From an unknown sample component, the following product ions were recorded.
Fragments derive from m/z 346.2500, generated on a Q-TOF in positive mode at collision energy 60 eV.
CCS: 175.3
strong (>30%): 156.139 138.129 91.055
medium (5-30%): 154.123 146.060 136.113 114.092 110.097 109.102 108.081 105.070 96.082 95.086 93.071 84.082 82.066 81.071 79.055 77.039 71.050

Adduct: [M+H]+
Formula: C20H31N3O2
Smiles: C1CC(C2CCCO2)CCN1C(=O)NCc1ccc(CN(C)C)cc1
